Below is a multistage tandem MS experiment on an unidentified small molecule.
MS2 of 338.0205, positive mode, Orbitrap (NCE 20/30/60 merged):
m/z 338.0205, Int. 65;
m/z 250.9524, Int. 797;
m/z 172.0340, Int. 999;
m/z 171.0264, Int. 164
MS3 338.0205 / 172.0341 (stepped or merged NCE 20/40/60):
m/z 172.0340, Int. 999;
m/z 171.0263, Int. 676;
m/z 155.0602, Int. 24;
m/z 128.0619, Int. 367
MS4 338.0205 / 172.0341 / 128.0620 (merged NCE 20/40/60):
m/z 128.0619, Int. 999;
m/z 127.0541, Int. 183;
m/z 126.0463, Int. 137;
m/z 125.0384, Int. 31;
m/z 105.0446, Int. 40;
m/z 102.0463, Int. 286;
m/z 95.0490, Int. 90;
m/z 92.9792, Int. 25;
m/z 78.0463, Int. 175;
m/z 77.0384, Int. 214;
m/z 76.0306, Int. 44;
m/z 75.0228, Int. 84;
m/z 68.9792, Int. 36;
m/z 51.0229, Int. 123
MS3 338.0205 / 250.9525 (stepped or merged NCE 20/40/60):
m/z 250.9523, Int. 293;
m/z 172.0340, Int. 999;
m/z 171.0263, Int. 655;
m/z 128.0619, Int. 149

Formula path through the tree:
C15H17BrNOS+, minus C4H9BrNO gives C11H8S+, minus CS gives C10H8+
C15H17BrNOS+, minus C4H9NO gives C11H8BrS+
ADDUCT: [M+H]+
FORMULA: C15H16BrNOS
SMILES: Brc1cc(CN2CCOCC2)c(-c2ccccc2)s1
